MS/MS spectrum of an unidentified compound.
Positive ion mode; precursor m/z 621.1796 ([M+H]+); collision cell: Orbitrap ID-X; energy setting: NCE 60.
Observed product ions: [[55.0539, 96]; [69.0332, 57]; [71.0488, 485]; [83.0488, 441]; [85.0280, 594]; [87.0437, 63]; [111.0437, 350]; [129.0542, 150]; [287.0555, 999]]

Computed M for [M+H]+: 621.1796 - 1.0073 = 620.1723
Exam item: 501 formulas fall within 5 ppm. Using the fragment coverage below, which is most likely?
C37H24F4N2O3 0.0 ppm, 100%
C26H32N6O8S2 0.0 ppm, 100%
C28H35F3O8S2 -0.4 ppm, 100%
C36H25N6O3P -0.4 ppm, 100%
C29H32O15 -2.9 ppm, 100%
Result: C29H32O15 (-2.9 ppm, RDBE 14). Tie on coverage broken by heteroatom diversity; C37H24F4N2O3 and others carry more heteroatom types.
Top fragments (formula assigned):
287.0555 C15H11O6+, loss of C14H22O9
111.0437 C6H7O2+, loss of C23H26O13
85.0280 C4H5O2+, loss of C25H28O13
83.0488 C5H7O+, loss of C24H26O14
71.0488 C4H7O+, loss of C25H26O14
Here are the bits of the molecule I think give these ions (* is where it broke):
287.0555 *Oc1cc(O)c2c(=O)c(O*)c(-c3ccc(O)cc3)oc2c1
All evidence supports C29H32O15 with the connectivity CC(=O)OC1C(O)C(C)OC(Oc2c(-c3ccc(O)cc3)oc3cc(OC4OC(C)C(O)C(O)C4O)cc(O)c3c2=O)C1O.
Biosynthetic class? Shikimates and Phenylpropanoids > Flavonoids > Flavonols
Has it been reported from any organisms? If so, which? Psacalium megaphyllum
